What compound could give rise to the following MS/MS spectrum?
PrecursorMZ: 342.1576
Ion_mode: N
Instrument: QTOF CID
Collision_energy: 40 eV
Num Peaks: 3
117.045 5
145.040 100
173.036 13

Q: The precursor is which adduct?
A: [M-H]-
Q: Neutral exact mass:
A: 343.1644
Q: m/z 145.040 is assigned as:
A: C8H5N2O-
Q: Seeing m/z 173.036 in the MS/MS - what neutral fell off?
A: C8H15N3O
Q: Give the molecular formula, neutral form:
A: C17H21N5O3
Q: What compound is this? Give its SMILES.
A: CN1C(=O)NCC12CCN(C(=O)Cn1c(=O)[nH]c3ccccc31)CC2
